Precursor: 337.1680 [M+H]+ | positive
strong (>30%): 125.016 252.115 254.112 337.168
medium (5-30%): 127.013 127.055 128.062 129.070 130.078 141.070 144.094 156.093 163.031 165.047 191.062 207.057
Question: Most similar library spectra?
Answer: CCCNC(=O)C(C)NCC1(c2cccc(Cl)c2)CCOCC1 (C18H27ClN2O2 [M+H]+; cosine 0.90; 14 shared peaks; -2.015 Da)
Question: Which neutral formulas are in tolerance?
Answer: C18H25ClN2O2 (+0.8 ppm), C16H21F5N2 (-5.3 ppm), C11H22ClFN8O (+5.4 ppm); 42 CHNOPSFCl formulas within 10 ppm
Question: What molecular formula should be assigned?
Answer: C18H25ClN2O2
Question: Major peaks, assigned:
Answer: 252.115 C14H19ClNO+; 163.031 C10H8Cl+; 129.070 C10H9+; 128.062 C10H8+; 125.016 C7H6Cl+
Question: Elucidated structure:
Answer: CC(NCC1(c2cccc(Cl)c2)CCOCC1)C(=O)NC1CC1
Question: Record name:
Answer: 2-({[4-(3-chlorophenyl)oxan-4-yl]methyl}amino)-N-cyclopropylpropanamide
Question: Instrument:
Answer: Bruker timsTOF Pro 2
Question: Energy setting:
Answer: 20/40/60 eV combined
Question: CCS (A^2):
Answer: 185.2
